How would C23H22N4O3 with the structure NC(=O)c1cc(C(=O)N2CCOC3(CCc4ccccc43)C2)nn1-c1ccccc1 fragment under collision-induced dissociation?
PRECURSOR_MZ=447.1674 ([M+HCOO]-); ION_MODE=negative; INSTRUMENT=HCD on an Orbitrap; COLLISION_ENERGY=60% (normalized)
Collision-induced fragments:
mz: [44.9977, 41.9980, 116.0500]
intensity: [100.0, 38.2, 6.8]
